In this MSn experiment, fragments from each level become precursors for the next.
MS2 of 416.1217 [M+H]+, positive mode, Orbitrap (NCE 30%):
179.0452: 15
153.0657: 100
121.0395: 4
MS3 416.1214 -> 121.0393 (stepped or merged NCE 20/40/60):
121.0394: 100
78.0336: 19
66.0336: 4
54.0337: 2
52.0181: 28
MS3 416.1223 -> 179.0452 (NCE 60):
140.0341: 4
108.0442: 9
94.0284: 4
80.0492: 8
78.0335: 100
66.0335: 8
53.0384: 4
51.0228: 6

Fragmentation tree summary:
C21H17F3N3O3+ -(C15H12F3NO2)-> C6H5N2O+
C21H17F3N3O3+ -(C13H10F3N)-> C8H7N2O3+
Q: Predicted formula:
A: C21H16F3N3O3
Q: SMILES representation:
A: COc1ccncc1C(=O)NC(=O)Nc1ccc(-c2ccccc2)c(C(F)(F)F)c1
Q: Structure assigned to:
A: S1P1 Agonist III
